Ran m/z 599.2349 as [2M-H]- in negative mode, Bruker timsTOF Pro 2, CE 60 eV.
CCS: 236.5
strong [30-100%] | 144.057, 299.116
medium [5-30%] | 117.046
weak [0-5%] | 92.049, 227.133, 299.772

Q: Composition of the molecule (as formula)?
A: C15H16N4O3
Q: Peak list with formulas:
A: 299.116 C15H15N4O3-; 144.057 C8H6N3-; 92.049 C6H6N-
Q: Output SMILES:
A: O=C(O)C1CCN(C(=O)c2ncn(-c3ccccc3)n2)CC1
